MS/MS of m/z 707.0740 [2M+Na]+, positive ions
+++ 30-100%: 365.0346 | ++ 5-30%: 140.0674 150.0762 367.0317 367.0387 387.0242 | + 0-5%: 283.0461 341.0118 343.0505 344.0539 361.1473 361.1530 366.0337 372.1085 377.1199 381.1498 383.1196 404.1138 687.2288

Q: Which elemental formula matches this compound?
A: C14H15ClN2O4S
Q: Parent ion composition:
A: C28H30Cl2N4NaO8S2+
Q: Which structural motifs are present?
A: amide, sulfonamide, benzene ring, furan, aryl chloride
Q: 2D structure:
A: O=C(NC(C)c1ccc(Cl)cc1)c1ccc(S(=O)(=O)NC)o1
Q: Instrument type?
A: Bruker timsTOF Pro 2
Q: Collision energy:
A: stepped 20/40/60 eV
